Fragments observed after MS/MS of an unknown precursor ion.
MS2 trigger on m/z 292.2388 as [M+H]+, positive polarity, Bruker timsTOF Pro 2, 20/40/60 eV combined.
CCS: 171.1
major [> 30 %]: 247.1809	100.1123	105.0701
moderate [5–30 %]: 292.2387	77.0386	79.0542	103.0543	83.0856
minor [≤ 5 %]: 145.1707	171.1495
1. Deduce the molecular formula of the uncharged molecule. C17H29N3O
2. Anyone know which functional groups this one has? tertiary amine, urea, benzene ring
3. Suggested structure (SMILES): CCC(CC)(CNC(=O)NCc1ccc(C)cc1)N(C)C
4. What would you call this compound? 3-[2-(dimethylamino)-2-ethylbutyl]-1-[(4-methylphenyl)methyl]urea
